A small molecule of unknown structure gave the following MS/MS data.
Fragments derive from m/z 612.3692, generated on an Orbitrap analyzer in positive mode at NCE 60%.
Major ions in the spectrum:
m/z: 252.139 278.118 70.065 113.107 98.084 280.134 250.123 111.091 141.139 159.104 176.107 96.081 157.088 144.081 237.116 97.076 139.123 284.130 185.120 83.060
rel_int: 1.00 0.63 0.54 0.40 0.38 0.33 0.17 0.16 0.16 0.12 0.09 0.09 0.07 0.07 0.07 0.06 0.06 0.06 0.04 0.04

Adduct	[M+H]+
Formula	C37H46FN5O2
Smiles	Cc1c(C)n(CCCN2CCN(C)CC2)c2ccc(Oc3cccc(C(=O)N4CCN(CCc5ccc(F)cc5)CC4)c3)cc12
